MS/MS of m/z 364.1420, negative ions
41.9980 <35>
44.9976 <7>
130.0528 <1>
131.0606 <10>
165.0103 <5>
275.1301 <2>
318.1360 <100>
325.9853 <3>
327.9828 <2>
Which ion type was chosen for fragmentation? [M+HCOO]-. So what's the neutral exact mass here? 319.1433. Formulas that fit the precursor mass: C15H26FNOS2 (-0.6 ppm), C18H17N5O (+1.5 ppm), C7H20ClF2N9O (-3.0 ppm), C14H25NO5S (-4.8 ppm), C10H21F4N5S (-5.0 ppm); 18 CHNOPSFCl formulas within 5 ppm. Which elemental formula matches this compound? C18H17N5O. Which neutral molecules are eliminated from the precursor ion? CH2O2 (formic acid from the adduct) to 318.1360. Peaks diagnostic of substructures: 41.9980 = cyanate. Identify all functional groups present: amide; benzene ring; imidazole. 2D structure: c12ccccc1n(CC(N)=O)c(Cn1c(C)nc3ccccc31)n2. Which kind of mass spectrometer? Orbitrap ID-X. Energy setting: stepped or merged NCE 15/20/60.
